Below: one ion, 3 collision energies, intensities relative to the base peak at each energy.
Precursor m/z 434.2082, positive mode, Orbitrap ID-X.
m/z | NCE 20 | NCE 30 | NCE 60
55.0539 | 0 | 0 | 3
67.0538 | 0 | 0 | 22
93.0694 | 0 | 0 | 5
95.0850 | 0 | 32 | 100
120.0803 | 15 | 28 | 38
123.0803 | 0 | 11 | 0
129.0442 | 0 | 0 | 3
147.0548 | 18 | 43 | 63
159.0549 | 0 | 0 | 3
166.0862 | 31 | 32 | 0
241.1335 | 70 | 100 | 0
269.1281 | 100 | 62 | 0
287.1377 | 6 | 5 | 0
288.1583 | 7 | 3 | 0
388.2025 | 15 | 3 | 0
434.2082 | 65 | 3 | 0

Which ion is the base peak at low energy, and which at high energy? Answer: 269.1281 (C16H17N2O2+) and 95.0850 (C7H11+), respectively.
1. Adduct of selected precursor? [M+H]+
2. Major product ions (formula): 388.2025 C24H26N3O2+; 269.1281 C16H17N2O2+; 241.1335 C15H17N2O+; 166.0862 C9H12NO2+; 147.0548 C8H7N2O+; 123.0803 C8H11O+; 120.0803 C8H10N+; 95.0850 C7H11+
3. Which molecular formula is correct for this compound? C25H27N3O4
4. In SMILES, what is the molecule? O=C(NC(Cc1ccccc1)C(=O)O)C1CCC(Cn2cnc3ccccc3c2=O)CC1
